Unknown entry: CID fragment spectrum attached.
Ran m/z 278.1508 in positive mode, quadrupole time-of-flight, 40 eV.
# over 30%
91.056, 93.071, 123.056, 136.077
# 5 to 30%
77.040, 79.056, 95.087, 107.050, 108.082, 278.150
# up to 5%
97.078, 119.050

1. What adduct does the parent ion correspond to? [M+H]+
2. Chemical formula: C14H19N3O3
3. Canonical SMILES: Cc1cnn(C)c1C(=O)N1CCC2(C(=O)O)CCCC12
